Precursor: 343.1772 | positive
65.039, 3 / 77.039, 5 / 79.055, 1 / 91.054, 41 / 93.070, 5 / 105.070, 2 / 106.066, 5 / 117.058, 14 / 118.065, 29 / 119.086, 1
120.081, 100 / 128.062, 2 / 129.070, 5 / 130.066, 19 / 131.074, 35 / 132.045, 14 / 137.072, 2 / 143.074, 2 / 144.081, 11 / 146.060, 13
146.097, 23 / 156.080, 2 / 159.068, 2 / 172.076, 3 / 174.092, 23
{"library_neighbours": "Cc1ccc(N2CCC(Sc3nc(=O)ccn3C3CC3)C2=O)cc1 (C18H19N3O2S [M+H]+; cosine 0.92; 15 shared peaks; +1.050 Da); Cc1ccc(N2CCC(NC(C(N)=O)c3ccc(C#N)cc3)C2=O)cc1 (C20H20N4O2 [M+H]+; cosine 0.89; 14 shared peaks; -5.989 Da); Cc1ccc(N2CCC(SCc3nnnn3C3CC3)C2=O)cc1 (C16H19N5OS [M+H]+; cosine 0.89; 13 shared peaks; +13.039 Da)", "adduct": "[M+H]+", "neutral_mass": "342.1692", "formula": "C18H22N4O3", "fragments": "131.074 C9H9N+; 120.081 C8H10N+; 91.054 C7H7+", "smiles": "O=C(C)NC(C)(C)c1noc(C2CC(=O)N(c3ccc(C)cc3)C2)n1", "instrument": "Bruker timsTOF Pro 2", "collision_energy": "60 eV", "ccs": "176.4"}
